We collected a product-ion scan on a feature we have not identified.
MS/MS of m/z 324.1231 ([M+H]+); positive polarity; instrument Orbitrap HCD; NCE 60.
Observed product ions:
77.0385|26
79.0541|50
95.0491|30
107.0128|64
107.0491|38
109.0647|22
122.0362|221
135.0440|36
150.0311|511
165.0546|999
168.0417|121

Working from [M+H]+: M = 324.1231 - 1.0073 = 323.1158 Da.
Mass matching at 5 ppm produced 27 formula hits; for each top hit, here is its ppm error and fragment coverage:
C10H19FN5O4P -0.1 ppm, 100%
C19H17NO4 +0.2 ppm, 100%
C9H15F2N7O4 +1.4 ppm, 100%
C14H20F3NO2S -2.7 ppm, 100%
C16H18FNO5 -3.3 ppm, 100%
Fragment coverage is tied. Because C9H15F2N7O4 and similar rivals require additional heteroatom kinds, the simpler C19H17NO4 is chosen (+0.2 ppm; RDBE 12).
Fragment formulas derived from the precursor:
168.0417 C8H8O4+, loss of C11H10N
165.0546 C9H9O3+, loss of C10H9NO
150.0311 C8H6O3+, loss of C11H12NO
135.0440 C8H7O2+, loss of C11H11NO2; methylenedioxybenzyl or methoxybenzoyl
122.0362 C7H6O2+, loss of C12H12NO2
107.0491 C7H7O+, loss of C12H11NO3
95.0491 C6H7O+, loss of C13H11NO3
79.0541 C6H7+, loss of C13H11NO4
Structural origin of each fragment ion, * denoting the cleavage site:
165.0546 *C(=O)c1c(OC)cccc1OC
135.0440 *c1c(OC)cccc1OC
Assigned: GNF-Pf-1456 / C19H17NO4 / COc1cccc(OC)c1C(=O)Oc1cccc2ccc(C)nc12
